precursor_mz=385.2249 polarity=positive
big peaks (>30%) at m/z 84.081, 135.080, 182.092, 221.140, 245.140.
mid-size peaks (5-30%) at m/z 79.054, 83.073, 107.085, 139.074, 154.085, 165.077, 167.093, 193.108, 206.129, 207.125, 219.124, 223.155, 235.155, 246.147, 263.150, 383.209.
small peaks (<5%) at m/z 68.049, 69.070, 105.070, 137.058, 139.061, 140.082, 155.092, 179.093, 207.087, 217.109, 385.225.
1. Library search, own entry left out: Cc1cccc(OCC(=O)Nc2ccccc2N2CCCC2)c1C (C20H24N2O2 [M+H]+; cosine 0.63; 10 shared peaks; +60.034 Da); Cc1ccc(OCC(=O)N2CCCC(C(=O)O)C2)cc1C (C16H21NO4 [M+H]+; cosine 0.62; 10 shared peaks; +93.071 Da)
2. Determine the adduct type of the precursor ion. [M+H]+
3. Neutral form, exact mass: 384.2161
4. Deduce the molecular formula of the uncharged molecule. C21H28N4O3
5. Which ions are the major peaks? 245.140 C13H17N4O+, 221.140 C11H17N4O+, 182.092 C8H12N3O2+, 135.080 C9H11O+, 84.081 C5H10N+
6. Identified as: N-[1-ETHYL-6-OXO-5-(PIPERIDIN-1-YL)-1,6-DIHYDROPYRIDAZIN-4-YL]-2-(4-ETHYLPHENOXY)ACETAMIDE
7. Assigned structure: CCc1ccc(OCC(=O)Nc2cnn(CC)c(=O)c2N2CCCCC2)cc1
8. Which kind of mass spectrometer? Orbitrap ID-X
9. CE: NCE 45%
